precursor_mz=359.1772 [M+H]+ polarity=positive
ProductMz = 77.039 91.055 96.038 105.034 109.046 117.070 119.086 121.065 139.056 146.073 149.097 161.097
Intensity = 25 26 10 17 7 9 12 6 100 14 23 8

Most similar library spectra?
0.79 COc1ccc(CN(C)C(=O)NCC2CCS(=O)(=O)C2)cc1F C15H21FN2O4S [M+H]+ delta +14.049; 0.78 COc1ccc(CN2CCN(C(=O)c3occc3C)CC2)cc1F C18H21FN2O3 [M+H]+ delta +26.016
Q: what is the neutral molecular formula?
C20H23FN2O3
Name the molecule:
N-[(3-fluoro-4-methoxyphenyl)methyl]-7-methoxy-2,3,4,5-tetrahydro-1H-3-benzazepine-3-carboxamide
What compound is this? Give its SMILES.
c1cc(OC)c(F)cc1CNC(=O)N1CCc2ccc(OC)cc2CC1
MS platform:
Bruker timsTOF Pro 2
Collision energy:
60 eV
CCS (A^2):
180.0
